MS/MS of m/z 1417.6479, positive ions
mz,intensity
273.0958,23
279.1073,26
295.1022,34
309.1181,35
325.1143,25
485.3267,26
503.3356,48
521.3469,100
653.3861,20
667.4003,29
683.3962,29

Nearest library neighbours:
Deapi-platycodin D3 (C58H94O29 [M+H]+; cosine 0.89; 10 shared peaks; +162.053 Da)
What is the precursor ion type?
[M+H]+
Which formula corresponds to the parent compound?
C64H104O34
Precursor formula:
C64H105O34+
To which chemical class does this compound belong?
Lipids and lipid-like molecules / Prenol lipids
Identify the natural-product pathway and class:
Terpenoids / Triterpenoids / Oleanane triterpenoids
Molecular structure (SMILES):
CC1OC(OC2C(OC(=O)C34CCC(C)(C)CC3C3=CCC5C6(C)CC(O)C(OC7OC(COC8OC(COC9OC(CO)C(O)C(O)C9O)C(O)C(O)C8O)C(O)C(O)C7O)C(CO)(CO)C6CCC5(C)C3(C)CC4O)OCC(O)C2O)C(O)C(O)C1OC1OCC(O)C(O)C1O
What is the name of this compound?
Deapi-platycoside E
Which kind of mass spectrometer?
Orbitrap ID-X
CE:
NCE 15%
